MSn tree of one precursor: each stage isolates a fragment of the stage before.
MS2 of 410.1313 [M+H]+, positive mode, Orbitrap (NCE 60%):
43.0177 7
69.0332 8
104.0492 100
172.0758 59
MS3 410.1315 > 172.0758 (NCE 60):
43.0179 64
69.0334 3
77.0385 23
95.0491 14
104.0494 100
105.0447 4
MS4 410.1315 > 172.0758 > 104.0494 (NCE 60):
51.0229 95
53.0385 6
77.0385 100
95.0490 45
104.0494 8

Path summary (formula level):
C22H18F2N3O3+ -(C11H8F2N2O2)-> C11H10NO+
What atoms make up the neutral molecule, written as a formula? C22H17F2N3O3
Which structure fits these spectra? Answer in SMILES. c12cc(F)c(F)cc1c(=O)n(C1CC1)c(=O)n2Cc1nc(-c2ccccc2)oc1C
